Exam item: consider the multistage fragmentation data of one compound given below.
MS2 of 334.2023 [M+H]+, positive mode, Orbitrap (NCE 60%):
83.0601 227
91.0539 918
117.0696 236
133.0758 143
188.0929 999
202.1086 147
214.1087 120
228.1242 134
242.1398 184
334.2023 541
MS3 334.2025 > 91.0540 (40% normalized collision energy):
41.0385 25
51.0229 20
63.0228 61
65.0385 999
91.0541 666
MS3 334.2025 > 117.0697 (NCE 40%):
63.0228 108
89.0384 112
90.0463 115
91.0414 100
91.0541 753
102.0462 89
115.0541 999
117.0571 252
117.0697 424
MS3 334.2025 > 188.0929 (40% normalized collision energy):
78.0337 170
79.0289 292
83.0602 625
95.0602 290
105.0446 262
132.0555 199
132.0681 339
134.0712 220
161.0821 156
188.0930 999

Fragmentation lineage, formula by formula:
C20H24N5+ -(C13H17N5)-> C7H7+
C20H24N5+ -(C11H15N5)-> C9H9+
C20H24N5+ -(C11H14)-> C9H10N5+
Elemental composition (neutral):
C20H23N5
Elucidated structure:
Cc1cnn(-c2cc(N3CCC(Cc4ccccc4)CC3)ncn2)c1
